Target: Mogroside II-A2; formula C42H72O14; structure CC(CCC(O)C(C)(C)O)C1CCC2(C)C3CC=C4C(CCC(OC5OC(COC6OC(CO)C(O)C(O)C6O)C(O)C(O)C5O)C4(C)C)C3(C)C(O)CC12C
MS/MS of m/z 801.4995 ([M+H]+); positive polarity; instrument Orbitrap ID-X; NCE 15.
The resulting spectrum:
85.0280 : 6 <C4H5O2+>; 127.0386 : 4 <C6H7O3+>; 127.1114 : 4 <C8H15O+>; 143.1062 : 4 <C8H15O2+>; 145.0491 : 15 <C6H9O4+>; 159.1164 : 5 <C12H15+>;
163.0597 : 16 <C6H11O5+>; 179.1425 : 3 <C12H19O+>; 187.1477 : 3 <C14H19+>; 189.1632 : 4 <C14H21+>; 203.1792 : 3 <C15H23+>; 207.1742 : 5 <C14H23O+>;
325.1128 : 13 <C12H21O10+>; 405.3517 : 14 <C30H45+>; 423.3620 : 76 <C30H47O+>; 441.3726 : 100 <C30H49O2+>; 459.3830 : 46 <C30H51O3+>; 477.3915 : 3 <C30H53O4+>;
603.4247 : 7 <C36H59O7+>; 621.4365 : 4 <C36H61O8+>
